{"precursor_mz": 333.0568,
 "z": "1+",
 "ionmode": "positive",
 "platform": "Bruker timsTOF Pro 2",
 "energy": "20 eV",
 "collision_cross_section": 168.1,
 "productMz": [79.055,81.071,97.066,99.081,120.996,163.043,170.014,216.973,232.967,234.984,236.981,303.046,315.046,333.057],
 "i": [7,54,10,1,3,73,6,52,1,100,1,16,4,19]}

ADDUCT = [M+H]+
NEUTRAL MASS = 332.0485
FORMULA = C14H17ClO5S
FRAGMENTS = 303.046 C13H16ClO4S+, 234.984 C8H8ClO4S+, 216.973 C8H6ClO3S+, 170.014 C8H7ClO2+, 163.043 C6H11O3S+, 97.066 C6H9O+, 81.071 C6H9+, 79.055 C6H7+
NEUTRAL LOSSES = CH2O (formaldehyde) to 303.046
SMILES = C1CCC(CCS(=O)(=O)c2cc3c(cc2Cl)OCCO3)O1
